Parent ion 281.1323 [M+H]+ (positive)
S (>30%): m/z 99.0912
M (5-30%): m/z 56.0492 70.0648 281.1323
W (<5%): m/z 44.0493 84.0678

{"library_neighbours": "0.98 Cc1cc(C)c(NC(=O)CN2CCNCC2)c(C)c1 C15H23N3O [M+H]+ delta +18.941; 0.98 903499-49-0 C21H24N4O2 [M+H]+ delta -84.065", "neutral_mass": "280.1248", "candidate_formulas": "C12H14F2N6 (+0.8 ppm), C12H22FO4P (+3.7 ppm), C12H25O3PS (-4.2 ppm), C19H17FO (-4.7 ppm), C9H21ClN6S (+4.7 ppm); 14 CHNOPSFCl formulas within 5 ppm", "formula": "C12H14F2N6", "fragments": "99.0912 C5H11N2+; 84.0678 C4H8N2+; 70.0648 C4H8N+; 56.0492 C3H6N+; 44.0493 C2H6N+", "rdbe": "8", "smiles": "C1CNCCN1Cc1nnnn1-c1ccc(F)c(F)c1", "instrument": "Orbitrap ID-X", "collision_energy": "stepped or merged NCE 15/20/60"}
